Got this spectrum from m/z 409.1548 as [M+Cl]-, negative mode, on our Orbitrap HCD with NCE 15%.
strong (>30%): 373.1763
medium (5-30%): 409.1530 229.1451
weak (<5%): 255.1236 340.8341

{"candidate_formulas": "C21H22N6O (-0.3 ppm), C17H33ClF2O2S (-1.0 ppm), C18H31FN2OS2 (-2.1 ppm), C20H26F4O2 (-4.0 ppm), C15H32FO7P (-4.2 ppm); 38 CHNOPSFCl formulas within 5 ppm", "formula": "C21H22N6O", "precursor_ion": "C21H22ClN6O-", "fragments": "229.1451 C13H17N4-", "name": "Glasdegib", "smiles": "CN1CCC(NC(=O)Nc2ccc(C#N)cc2)CC1c1nc2ccccc2[nH]1"}
